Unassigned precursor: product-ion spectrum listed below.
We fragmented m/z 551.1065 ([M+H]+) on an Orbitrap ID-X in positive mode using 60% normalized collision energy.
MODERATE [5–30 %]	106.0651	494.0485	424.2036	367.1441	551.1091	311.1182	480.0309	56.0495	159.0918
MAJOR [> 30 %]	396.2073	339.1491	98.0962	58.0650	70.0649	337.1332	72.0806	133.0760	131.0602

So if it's [M+H]+, the molecule itself is 551.1065 - 1.0073 = 550.0992 Da.
Allowing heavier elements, C25H23IN6O fits at +2.6 ppm (RDBE 17).
The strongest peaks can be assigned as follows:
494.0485 C22H17IN5O+, loss of C3H7N
396.2073 C24H24N6+, loss of CIO
72.0806 C4H10N+, loss of C21H14IN5O
70.0649 C4H8N+, loss of C21H16IN5O
58.0650 C3H8N+, loss of C22H16IN5O
What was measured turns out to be CN1CCN(c2ccc3nc(-c4ccc5nc(-c6ccc(O)c(I)c6)[nH]c5c4)[nH]c3c2)CC1, i.e. C25H23IN6O.
